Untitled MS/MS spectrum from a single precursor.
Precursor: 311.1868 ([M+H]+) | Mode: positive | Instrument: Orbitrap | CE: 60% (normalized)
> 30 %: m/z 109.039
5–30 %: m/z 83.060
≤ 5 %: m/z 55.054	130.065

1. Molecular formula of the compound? C18H22N4O
2. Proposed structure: Cn1cc(C(=O)Nc2ccc(C3CC3NCC3CC3)cc2)cn1
